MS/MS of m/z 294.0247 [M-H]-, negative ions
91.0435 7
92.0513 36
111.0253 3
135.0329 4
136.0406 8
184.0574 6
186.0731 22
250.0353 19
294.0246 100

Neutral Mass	295.0315
Candidate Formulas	C13H10FNO4S (+1.8 ppm), C14H6FN5S (-2.8 ppm), C7H12F3NO6S (-6.0 ppm), C6H13ClF2N3O4P (+6.6 ppm); 54 CHNOPSFCl formulas within 10 ppm
Formula	C13H10FNO4S
Rdbe	9
Smiles	O=C(O)c1ccc(NS(=O)(=O)c2cccc(F)c2)cc1
Name	4-(3-fluorobenzenesulfonamido)benzoic acid
Instrument	Bruker timsTOF Pro 2
Collision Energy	stepped 20/40/60 eV
Ccs	160.8
